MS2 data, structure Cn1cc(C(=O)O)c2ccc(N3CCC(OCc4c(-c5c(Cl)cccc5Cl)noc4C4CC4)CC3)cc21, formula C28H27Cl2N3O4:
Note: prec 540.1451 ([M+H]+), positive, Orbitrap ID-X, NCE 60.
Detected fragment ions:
-----
274.1324, 5
273.1246, 4
238.0194, 4 (C12H10Cl2N+)
212.0035, 100 (C10H8Cl2N+)
203.0820, 28 (C11H11N2O2+)
202.0422, 3 (C12H9ClN+)
197.9876, 39 (C9H6Cl2N+)
177.0343, 4
171.9719, 11
95.0490, 3 (C6H7O+)
69.0333, 61 (C4H5O+)
67.0541, 9 (C5H7+)
-----
